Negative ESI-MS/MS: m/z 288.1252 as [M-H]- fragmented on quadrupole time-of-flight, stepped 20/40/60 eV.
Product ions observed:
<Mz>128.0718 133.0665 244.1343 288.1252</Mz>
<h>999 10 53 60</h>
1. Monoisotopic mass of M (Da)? 289.1314
2. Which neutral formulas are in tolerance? C11H22F3NO2S (+0.5 ppm), C17H15N5 (-0.9 ppm), C9H19N7O2S (+1.3 ppm), C16H19NO4 (+3.7 ppm), C6H21Cl2N9 (+9.6 ppm); 23 CHNOPSFCl formulas within 10 ppm
3. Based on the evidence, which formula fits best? C16H19NO4
4. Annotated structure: O=C(O)CC1CCCN1C(=O)Cc1ccc2c(c1)CCO2
